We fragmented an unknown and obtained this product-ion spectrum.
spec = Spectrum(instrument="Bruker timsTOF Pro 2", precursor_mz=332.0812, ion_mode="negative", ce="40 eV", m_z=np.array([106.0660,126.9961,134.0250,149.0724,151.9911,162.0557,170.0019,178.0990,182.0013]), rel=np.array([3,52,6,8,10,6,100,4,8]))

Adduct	[M-H]-
Formula	C16H16ClN3O3
Smiles	O=C(CCNC(=O)c1ccc(O)c(Cl)c1)NCc1cccnc1
Name	3-[(3-chloro-4-hydroxyphenyl)formamido]-N-[(pyridin-3-yl)methyl]propanamide
